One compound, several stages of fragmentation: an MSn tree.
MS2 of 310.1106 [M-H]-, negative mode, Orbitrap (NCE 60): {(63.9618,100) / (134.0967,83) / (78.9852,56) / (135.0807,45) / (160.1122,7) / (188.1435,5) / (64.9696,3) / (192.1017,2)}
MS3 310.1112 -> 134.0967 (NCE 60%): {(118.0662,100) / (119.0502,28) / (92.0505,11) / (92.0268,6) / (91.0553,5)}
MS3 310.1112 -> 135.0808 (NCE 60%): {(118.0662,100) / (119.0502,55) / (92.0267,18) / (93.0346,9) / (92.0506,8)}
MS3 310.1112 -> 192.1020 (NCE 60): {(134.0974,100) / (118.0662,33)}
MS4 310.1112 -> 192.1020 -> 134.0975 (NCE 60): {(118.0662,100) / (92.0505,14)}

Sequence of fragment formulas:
C15H20NO4S- -(C6H8O4S)-> C9H12N-
C15H20NO4S- -(C6H9NO3S)-> C9H11O-
C15H20NO4S- -(C4H6O2S)-> C11H14NO2- -(C2H2O2)-> C9H12N-
Formula: C15H21NO4S
Smiles: CC(C)c1ccc(OCC(=O)NC2CCS(=O)(=O)C2)cc1
